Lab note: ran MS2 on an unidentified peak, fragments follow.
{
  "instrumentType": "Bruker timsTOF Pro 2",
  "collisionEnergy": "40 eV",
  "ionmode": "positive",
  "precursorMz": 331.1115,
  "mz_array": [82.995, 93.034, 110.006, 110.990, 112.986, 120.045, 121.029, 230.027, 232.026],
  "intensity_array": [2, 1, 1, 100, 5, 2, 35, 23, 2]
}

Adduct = [M+H]+
Formula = C17H18N2O3S
Smiles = O=C(Nc1ccc(C(=O)NC2CCOCC2)cc1)c1ccsc1
